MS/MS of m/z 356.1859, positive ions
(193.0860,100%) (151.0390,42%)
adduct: [M+H]+
candidate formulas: C12H27FN5O4P (+0.4 ppm), C21H25NO4 (+0.7 ppm), C14H25N7O2S (-1.2 ppm), C15H31Cl2N3O2 (-2.0 ppm); 21 CHNOPSFCl formulas within 5 ppm
formula: C21H25NO4
fragments: 193.0860 C11H13O3+, 151.0390 C8H7O3+
smiles: CCCOc1ccc(C(=O)NCC2OCCc3ccccc32)cc1OC
instrument: Orbitrap ID-X
collision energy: 30% (normalized)
